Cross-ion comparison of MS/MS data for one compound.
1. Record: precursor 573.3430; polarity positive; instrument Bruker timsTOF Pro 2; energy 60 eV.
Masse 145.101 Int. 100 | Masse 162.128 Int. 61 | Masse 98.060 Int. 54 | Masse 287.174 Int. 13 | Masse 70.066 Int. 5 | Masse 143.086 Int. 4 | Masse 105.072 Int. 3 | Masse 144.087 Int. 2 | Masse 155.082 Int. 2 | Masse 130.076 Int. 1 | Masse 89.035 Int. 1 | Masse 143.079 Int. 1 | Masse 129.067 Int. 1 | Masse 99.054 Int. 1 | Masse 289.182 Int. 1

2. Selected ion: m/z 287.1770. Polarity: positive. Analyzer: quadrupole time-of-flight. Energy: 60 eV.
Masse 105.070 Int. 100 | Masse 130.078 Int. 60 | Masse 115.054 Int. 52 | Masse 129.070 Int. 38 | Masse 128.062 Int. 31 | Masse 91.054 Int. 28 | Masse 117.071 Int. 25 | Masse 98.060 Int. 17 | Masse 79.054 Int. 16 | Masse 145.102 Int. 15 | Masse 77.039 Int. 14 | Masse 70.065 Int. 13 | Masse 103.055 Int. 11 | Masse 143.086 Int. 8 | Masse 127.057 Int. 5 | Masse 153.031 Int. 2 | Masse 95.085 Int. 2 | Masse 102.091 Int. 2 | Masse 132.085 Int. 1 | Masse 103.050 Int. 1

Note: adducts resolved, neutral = 286.1679 from 573.3430 as [2M+H]+; 286.1697 from 287.1770 as [M+H]+.
1. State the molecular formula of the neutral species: C17H22N2O2
2. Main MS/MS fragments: from the [2M+H]+ precursor, 287.174 C17H23N2O2+, 162.128 C11H16N+, 145.101 C11H13+, 98.060 C5H8NO+, 70.066 C4H8N+
3. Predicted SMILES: c1(C2CCCN2C(=O)C2CCCC(=O)N2)ccc(C)cc1
